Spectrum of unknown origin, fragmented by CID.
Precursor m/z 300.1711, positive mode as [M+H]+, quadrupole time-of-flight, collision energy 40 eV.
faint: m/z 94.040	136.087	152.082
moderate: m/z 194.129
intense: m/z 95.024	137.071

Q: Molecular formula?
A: C17H21N3O2
Q: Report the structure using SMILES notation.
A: CC1CN(C(=O)c2ccn(C(C)C)n2)Cc2ccccc2O1
